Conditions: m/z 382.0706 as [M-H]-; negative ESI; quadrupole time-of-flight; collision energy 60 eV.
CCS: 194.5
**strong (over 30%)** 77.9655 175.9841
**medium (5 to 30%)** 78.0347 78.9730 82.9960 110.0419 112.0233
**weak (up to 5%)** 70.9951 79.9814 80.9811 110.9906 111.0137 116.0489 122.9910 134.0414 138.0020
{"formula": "C16H18FN3O3S2", "smiles": "Cc1cc(S(N)(=O)=O)sc1C(=O)N1CCN(c2ccccc2F)CC1"}
